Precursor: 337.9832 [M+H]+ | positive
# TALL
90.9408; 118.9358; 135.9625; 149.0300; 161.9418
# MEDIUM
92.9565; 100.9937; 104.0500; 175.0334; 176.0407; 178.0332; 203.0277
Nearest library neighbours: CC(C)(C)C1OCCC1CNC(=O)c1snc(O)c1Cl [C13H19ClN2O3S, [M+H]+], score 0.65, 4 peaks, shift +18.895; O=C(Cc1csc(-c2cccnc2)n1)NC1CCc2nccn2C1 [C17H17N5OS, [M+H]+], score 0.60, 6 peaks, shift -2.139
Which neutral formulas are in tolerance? C13H8ClN3O2S2 (+3.8 ppm), C9H5ClF5NO5 (-5.1 ppm), C8ClF4N7O2 (+6.3 ppm), C11H7F3NO4PS (-7.8 ppm), C10HClF5N5O (-9.1 ppm); 89 CHNOPSFCl formulas within 10 ppm
Elemental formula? C13H8ClN3O2S2
Fragmentation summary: 203.0277 C10H7N2OS+; 176.0407 C9H8N2S+; 175.0334 C9H7N2S+; 161.9418 C4HClNO2S+; 135.9625 C3H3ClNOS+; 118.9358 C3ClOS+; 104.0500 C7H6N+
Identify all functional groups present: amide, benzene ring, thiazole, aryl chloride
Give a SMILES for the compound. O=C(Nc1ccc(-c2nccs2)cc1)c1snc(O)c1Cl
MS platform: Bruker timsTOF Pro 2
Collision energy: 60 eV
Collision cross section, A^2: 177.4
